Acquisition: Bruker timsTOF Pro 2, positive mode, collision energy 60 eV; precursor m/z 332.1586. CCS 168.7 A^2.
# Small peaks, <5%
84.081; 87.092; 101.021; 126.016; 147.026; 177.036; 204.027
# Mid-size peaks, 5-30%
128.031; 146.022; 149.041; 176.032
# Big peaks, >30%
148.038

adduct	[M+H]+
formula	C15H20F3N3O2
smiles	CC1CN(C(=O)Cn2cc(C(F)(F)F)ccc2=O)CC1N(C)C
